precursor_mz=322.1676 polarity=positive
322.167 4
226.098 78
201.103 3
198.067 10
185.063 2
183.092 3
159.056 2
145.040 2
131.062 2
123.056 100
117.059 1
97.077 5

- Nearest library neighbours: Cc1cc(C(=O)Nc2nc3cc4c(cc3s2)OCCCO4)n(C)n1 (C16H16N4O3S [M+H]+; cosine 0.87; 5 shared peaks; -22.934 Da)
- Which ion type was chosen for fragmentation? [M+H]+
- Formula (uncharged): C18H19N5O
- Note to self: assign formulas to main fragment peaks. 226.098 C13H12N3O+; 198.067 C11H8N3O+; 123.056 C6H7N2O+
- Groups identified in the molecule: amide, benzene ring, pyrazole
- Structure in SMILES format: Cc1cc(C(=O)Nc2cc(C3CC3)nn2-c2ccccc2)n(C)n1
- Which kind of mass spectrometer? Bruker timsTOF Pro 2
- Energy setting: 40 eV
